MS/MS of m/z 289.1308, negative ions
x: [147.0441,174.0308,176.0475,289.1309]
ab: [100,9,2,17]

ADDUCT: [M-H]-
FORMULA: C14H18N4O3
FRAGMENTS: 174.0308 C8H4N3O2-
SMILES: CC(C(=O)Nc1ccc2[nH]c(=O)[nH]c2c1)N1CCOCC1
INSTRUMENT: Bruker timsTOF Pro 2
COLLISION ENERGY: 40 eV
CCS: 173.0
